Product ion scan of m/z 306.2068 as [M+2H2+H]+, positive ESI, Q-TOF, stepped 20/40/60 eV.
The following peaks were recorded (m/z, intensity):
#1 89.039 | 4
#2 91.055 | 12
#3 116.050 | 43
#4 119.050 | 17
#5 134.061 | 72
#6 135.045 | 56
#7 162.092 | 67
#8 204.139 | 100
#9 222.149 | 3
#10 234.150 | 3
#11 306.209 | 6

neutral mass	301.1678
precursor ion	C18H28NO3+
fragments	222.149 C13H20NO2+, 204.139 C13H18NO+, 162.092 C10H12NO+, 134.061 C8H8NO+, 116.050 C8H6N+, 91.055 C7H7+, 89.039 C7H5+
diagnostic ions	91.055 = benzyl/tropylium
formula	C18H23NO3
rdbe	8
groups	amide, alcohol, benzene ring, furan
smiles	Cc1ccoc1C(=O)NCC(C)(Cc1ccccc1)C(C)O
